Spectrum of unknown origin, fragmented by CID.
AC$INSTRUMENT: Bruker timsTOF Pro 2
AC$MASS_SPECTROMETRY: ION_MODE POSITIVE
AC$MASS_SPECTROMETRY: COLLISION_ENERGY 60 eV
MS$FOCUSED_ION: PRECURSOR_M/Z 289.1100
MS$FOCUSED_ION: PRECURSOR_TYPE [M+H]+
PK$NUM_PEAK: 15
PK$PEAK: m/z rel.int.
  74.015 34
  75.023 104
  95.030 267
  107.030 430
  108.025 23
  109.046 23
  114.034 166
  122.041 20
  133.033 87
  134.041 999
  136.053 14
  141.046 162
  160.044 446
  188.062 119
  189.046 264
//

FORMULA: C14H13FN4O2
SMILES: c1(-n2ccc(C(=O)N3CCNC(=O)C3)n2)ccc(F)cc1
NAME: 4-[1-(4-fluorophenyl)-1H-pyrazole-3-carbonyl]piperazin-2-one
